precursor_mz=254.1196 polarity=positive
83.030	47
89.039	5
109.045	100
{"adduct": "[M+H]+", "formula": "C13H16FNO3", "fragments": "109.045 C7H6F+", "name": "rac-methyl (2R,4R)-1-[(3-fluorophenyl)methyl]-4-hydroxypyrrolidine-2-carboxylate", "smiles": "COC(=O)C1CC(O)CN1Cc1cccc(F)c1", "instrument": "Bruker timsTOF Pro 2", "collision_energy": "60 eV", "ccs": "153.8"}
